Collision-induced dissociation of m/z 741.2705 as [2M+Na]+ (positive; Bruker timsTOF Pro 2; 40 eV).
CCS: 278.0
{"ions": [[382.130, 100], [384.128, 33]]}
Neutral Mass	359.1401
Formula	C19H22ClN3O2
